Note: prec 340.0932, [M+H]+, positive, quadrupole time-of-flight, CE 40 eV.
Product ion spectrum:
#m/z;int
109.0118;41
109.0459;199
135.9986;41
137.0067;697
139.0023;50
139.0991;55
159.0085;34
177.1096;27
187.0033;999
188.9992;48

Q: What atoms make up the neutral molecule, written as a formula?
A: C15H15F2N3O2S
Q: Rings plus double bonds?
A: 9
Q: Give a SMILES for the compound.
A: Cc1noc(C2CCN(C(=O)c3ccc(SC(F)F)cc3)C2)n1
